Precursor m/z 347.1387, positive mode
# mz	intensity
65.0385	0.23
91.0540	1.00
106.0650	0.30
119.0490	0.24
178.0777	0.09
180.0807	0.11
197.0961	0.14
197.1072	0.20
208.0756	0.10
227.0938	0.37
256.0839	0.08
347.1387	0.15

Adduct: [M+H]+
Candidate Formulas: C13H19F5N2O3 (-0.5 ppm), C21H18N2O3 (-0.9 ppm), C16H18F4N2O2 (+2.8 ppm), C11H27N2O6PS (-3.8 ppm); 40 CHNOPSFCl formulas within 5 ppm
Formula: C21H18N2O3
Rdbe: 14
Groups: carboxylic acid, aniline nitrogen, benzene ring
Smiles: O=C(O)c1ccccc1NN=Cc1ccccc1OCc1ccccc1
Instrument: Orbitrap ID-X, MSn scans merged into one pseudo-MS2
Collision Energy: merged NCE 15/20/40/60
